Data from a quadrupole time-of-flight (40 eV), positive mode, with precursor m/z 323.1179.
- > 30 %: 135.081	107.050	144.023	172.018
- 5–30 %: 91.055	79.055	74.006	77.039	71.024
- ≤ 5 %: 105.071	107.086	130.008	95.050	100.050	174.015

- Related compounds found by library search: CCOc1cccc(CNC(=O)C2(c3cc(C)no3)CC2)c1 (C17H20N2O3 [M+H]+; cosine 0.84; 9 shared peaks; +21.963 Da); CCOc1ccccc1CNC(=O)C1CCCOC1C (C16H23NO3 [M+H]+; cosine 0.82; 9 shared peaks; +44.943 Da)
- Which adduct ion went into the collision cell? [M+H]+
- Formula: C14H18N4O3S
- Diagnostic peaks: 91.055 = benzyl/tropylium, 77.039 = phenyl
- Can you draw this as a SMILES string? N(Cc1cccc(OCC)c1)C(=O)CSc1n[nH]c(=O)n1C
